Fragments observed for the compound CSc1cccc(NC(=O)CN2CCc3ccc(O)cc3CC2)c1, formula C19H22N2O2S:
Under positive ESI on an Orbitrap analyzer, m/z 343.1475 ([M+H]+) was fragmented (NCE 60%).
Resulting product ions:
BIG PEAKS: 147.0805 [C10H11O+]	176.1071 [C11H14NO+]
MID-SIZE PEAKS: 91.0542 [C7H7+]	107.0492 [C7H7O+]	119.0856 [C9H11+]	132.0570 [C9H8O+]	133.0648 [C9H9O+]	145.0649 [C10H9O+]	161.0836 [C10H11NO+]
SMALL PEAKS: 105.0699 [C8H9+]	117.0699 [C9H9+]	146.0601 [C9H8NO+]
